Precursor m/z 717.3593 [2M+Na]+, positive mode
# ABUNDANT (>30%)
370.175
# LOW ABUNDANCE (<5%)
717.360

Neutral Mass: 347.1845
Formula: C18H25N3O4
Fragments: 370.175 C18H25N3NaO4+
Instrument: Bruker timsTOF Pro 2
Collision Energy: 20 eV
Ccs: 252.8
